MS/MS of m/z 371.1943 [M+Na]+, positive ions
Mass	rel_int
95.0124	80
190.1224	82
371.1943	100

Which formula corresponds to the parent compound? C19H28N2O4
Major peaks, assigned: 190.1224 C12H16NO+, 95.0124 C5H3O2+
Putative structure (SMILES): Cc1cc(COCC(=O)N2CC(C)(C)OC3(CC4CCC3C4)C2)no1
Instrument: Orbitrap ID-X
Which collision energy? 45% (normalized)
